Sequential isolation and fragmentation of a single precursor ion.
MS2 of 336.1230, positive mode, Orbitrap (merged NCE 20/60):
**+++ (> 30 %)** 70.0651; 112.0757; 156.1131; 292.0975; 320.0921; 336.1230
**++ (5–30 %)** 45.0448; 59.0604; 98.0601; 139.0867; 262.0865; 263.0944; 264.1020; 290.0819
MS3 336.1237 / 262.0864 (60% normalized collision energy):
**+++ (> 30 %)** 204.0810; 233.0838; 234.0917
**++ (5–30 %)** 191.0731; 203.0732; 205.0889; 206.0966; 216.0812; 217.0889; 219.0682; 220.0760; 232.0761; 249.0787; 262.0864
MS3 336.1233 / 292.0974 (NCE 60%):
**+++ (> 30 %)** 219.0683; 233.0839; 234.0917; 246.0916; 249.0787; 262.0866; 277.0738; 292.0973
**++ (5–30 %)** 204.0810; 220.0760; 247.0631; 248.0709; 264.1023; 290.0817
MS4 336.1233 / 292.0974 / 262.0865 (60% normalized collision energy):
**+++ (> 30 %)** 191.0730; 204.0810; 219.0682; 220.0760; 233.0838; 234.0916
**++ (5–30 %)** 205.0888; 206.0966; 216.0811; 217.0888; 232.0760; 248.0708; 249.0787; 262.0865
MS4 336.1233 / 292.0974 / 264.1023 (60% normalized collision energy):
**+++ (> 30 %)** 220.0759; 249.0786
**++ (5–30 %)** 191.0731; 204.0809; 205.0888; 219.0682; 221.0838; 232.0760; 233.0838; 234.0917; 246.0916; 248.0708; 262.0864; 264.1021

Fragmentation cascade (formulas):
C20H18NO4+, minus C3H6O2 gives C17H12NO2+
C20H18NO4+, minus C2H4O gives C18H14NO3+, minus CH2O gives C17H12NO2+
C20H18NO4+, minus C2H4O gives C18H14NO3+, minus CO gives C17H14NO2+
Which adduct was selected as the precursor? [M]+. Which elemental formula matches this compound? C20H18NO4+. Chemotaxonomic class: Alkaloids and derivatives / Protoberberine alkaloids and derivatives. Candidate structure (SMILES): COc1cc2c(cc1OC)-c1cc3ccc4c(c3c[n+]1CC2)OCO4. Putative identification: Epiberberine.
